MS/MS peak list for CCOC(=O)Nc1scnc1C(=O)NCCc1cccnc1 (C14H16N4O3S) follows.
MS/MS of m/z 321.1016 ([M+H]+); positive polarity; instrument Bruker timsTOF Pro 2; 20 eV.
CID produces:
{106.0656, 8} (C7H8N+)
{123.0921, 6} (C7H11N2+)
{152.9758, 3} (C5HN2O2S+)
{170.9864, 4} (C5H3N2O3S+)
{199.0178, 4} (C7H7N2O3S+)
{275.0604, 100} (C12H11N4O2S+)
{321.1019, 20} (C14H17N4O3S+)
CCS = 169.4
